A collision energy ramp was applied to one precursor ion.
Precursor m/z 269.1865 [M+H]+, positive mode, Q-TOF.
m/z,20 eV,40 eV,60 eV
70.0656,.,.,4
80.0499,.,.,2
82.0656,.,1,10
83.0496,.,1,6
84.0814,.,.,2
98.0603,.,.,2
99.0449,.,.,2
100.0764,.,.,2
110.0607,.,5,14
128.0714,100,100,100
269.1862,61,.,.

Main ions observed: 128.0714 C6H10NO2+, 110.0607 C6H8NO+. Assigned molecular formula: C14H24N2O3. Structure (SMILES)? CN(C(=O)CN1CCC(C(=O)O)C1)C1CCCCC1. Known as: 1-{[cyclohexyl(methyl)carbamoyl]methyl}pyrrolidine-3-carboxylic acid.
